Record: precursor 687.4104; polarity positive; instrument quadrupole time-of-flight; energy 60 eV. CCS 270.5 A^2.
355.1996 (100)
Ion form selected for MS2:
[2M+Na]+
Neutral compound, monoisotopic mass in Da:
332.2100
Anyone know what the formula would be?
C19H28N2O3
